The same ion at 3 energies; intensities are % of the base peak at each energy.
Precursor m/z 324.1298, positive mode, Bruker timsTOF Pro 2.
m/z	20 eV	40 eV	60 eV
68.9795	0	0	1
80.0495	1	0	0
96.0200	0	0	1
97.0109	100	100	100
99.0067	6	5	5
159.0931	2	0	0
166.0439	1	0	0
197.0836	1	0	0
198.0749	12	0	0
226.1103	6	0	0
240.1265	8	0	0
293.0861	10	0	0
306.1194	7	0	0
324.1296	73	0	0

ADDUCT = [M+H]+
FRAGMENTS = 198.0749 C10H13FNS+, 97.0109 C5H5S+
FORMULA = C14H18FN5OS
SMILES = c1nc(C(=O)N(C)CC2CC(F)CN2Cc2cccs2)n[nH]1
NAME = N-{[(2S,4S)-4-fluoro-1-[(thiophen-2-yl)methyl]pyrrolidin-2-yl]methyl}-N-methyl-1H-1,2,4-triazole-3-carboxamide
